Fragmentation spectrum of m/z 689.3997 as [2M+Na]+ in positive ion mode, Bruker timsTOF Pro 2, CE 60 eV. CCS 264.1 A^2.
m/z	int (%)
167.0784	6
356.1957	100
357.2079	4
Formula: C18H27N3O3
Smiles: c1(C)cc(C)cc(CC(C)NC(=O)N2CC(C)OC(C(N)=O)C2)c1
Name: (6R)-N4-[1-(3,5-dimethylphenyl)propan-2-yl]-6-methylmorpholine-2,4-dicarboxamide
